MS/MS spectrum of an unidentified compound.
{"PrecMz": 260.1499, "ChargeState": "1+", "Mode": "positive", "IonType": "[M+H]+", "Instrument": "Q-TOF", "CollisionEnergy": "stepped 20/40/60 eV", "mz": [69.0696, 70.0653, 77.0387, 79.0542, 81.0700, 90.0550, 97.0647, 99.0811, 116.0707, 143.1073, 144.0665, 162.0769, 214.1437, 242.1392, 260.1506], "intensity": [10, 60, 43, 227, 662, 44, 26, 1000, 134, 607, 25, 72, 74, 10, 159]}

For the [M+H]+ case the neutral comes to 260.1499 - 1.0073 = 259.1426 Da.
Within 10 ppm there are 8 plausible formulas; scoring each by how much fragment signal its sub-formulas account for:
C12H21NO5 +2.5 ppm, 99%
C10H18FN5O2 -7.1 ppm, 96%
C11H22N3O2P -9.0 ppm, 94%
best_formula=C12H21NO5 ppm_error=+2.5 rdbe=3
Fragment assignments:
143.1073 C8H15O2+, loss of C4H7NO3
116.0707 C5H10NO2+, loss of C7H12O3
99.0811 C6H11O+, loss of C6H11NO4
81.0700 C6H9+, loss of C6H13NO5
79.0542 C6H7+, loss of C6H15NO5
This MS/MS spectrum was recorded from OC(=O)C(C)NC(=O)C(C)OCC1CCCCO1, which has the formula C12H21NO5.
